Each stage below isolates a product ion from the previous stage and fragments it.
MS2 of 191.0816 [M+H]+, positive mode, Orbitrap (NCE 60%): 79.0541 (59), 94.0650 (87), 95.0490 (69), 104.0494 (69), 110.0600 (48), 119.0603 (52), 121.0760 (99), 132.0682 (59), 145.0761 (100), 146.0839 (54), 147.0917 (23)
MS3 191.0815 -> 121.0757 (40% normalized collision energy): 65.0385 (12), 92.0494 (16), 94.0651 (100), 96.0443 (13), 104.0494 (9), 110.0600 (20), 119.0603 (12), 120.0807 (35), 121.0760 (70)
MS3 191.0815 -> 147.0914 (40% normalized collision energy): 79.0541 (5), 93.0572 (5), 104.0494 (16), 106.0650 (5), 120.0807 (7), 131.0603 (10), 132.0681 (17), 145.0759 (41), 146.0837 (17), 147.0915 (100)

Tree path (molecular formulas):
C10H11N2O2+ -(CO2)-> C9H11N2+
Q: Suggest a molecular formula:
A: C10H10N2O2
Q: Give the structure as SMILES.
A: Cc1nn2c(C)cccc2c1C(=O)O
